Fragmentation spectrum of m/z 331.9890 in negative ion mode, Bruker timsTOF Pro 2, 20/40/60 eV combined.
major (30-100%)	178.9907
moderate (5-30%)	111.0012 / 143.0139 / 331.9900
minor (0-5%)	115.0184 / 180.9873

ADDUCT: [M-H]-
CANDIDATE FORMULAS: C16H9Cl2NO3 (+1.0 ppm), C13H2F3N5OS (+9.2 ppm), C11H7Cl2F2N5O (-9.9 ppm); 97 CHNOPSFCl formulas within 10 ppm
FORMULA: C16H9Cl2NO3
PRECURSOR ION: C16H8Cl2NO3-
FRAGMENTS: 178.9907 C9H4ClO2-; 143.0139 C9H3O2-; 111.0012 C6H4Cl-
NAME: 6-chloro-N-(2-chlorophenyl)-4-oxo-4H-chromene-2-carboxamide
SMILES: O=C(Nc1ccccc1Cl)c1cc(=O)c2cc(Cl)ccc2o1
